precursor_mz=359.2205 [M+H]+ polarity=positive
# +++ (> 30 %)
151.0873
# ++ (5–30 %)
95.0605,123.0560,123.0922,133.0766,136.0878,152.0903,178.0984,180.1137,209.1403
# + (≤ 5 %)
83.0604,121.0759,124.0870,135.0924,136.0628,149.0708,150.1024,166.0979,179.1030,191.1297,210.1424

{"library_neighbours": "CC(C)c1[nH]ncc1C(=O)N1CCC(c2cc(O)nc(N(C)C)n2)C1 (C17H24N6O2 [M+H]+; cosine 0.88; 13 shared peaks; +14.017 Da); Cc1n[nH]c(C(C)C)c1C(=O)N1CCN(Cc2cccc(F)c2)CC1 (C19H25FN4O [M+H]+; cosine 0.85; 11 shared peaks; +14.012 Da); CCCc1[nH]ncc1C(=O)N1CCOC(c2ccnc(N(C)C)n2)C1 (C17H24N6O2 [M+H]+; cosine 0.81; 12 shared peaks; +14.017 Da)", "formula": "C18H26N6O2", "fragments": "209.1403 C10H17N4O+, 180.1137 C9H14N3O+, 178.0984 C9H12N3O+, 151.0873 C8H11N2O+, 136.0878 C7H10N3+, 133.0766 C8H9N2+, 123.0560 C6H7N2O+, 95.0605 C5H7N2+", "smiles": "c1(C(C)C)[nH]nc(C)c1C(=O)N1CC(C(=O)NC)C(c2cnn(C)c2)C1", "instrument": "Bruker timsTOF Pro 2", "collision_energy": "40 eV", "ccs": "189.7"}
